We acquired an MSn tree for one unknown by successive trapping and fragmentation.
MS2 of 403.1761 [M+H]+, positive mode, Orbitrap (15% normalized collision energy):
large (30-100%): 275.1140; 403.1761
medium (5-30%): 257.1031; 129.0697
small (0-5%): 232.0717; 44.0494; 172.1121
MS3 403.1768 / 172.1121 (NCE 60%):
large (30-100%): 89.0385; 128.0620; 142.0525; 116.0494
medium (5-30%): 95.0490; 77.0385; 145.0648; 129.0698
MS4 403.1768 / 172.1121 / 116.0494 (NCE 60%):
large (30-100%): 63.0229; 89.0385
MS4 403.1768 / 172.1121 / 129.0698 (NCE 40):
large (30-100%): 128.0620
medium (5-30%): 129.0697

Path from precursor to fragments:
C23H23N4O3+, minus C11H9N3O3 gives C12H14N+, minus C4H8 gives C8H6N+
C23H23N4O3+, minus C11H9N3O3 gives C12H14N+, minus C2H5N gives C10H9+
{"formula": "C23H22N4O3", "smiles": "NC(=O)c1cc(C(=O)N2CCOC3(CCc4ccccc43)C2)nn1-c1ccccc1"}
